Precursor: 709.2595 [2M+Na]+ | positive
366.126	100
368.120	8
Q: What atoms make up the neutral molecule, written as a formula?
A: C18H21N3O2S
Q: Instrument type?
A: Bruker timsTOF Pro 2
Q: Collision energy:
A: 60 eV
Q: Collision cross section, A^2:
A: 258.1
